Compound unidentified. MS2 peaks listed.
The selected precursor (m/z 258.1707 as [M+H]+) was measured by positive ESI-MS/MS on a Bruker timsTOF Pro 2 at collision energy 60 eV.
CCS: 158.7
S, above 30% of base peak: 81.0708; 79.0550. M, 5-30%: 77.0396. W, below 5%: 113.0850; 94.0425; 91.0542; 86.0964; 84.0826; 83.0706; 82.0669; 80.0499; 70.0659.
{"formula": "C13H23NO4", "smiles": "CCC1CCC(C(=O)N2CCOC(C(C)O)C2)O1"}
